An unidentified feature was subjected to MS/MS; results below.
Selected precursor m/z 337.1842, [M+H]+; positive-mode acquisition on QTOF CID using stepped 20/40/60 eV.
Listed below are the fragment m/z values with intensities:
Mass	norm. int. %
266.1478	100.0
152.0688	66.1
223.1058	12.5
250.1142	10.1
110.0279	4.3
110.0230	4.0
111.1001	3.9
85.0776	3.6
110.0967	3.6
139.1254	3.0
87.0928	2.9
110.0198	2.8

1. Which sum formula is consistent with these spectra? C14H23F3N4O2
2. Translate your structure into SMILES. CCNC(=O)N1CCN(C2CCCN(CC(F)(F)F)C2=O)CC1
